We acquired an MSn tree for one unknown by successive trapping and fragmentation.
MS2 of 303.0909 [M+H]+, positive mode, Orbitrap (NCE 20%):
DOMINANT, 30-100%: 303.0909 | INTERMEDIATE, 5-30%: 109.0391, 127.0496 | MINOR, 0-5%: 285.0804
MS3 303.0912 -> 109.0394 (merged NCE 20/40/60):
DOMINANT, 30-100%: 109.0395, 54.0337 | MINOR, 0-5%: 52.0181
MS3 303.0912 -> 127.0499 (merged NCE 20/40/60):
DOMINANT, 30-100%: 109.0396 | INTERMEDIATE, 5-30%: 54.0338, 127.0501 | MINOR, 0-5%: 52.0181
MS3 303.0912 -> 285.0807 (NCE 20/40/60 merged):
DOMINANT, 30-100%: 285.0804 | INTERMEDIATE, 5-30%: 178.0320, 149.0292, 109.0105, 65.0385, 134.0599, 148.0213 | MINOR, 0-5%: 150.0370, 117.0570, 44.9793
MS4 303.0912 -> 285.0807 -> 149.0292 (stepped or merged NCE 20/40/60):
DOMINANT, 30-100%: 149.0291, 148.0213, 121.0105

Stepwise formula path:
C14H15N4O2S+ -(C9H10N2OS)-> C5H5N2O+
C14H15N4O2S+ -(H2O)-> C14H13N4OS+ -(C6H6N3O)-> C8H7NS+
{"formula": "C14H14N4O2S", "smiles": "COc1ccc(C)c2sc(NC(=O)c3ccn(C)n3)nc12"}
